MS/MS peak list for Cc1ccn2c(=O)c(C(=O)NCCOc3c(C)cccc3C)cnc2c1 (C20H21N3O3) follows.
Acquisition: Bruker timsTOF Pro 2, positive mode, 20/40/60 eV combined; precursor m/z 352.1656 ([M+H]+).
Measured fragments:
above 30% of base peak at m/z 92.0500 187.0515 352.1665.
5-30% at m/z 119.0611 145.0768 146.0848 159.0927 174.0801 186.0674 230.0936.
below 5% at m/z 161.0717.
CCS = 187.0
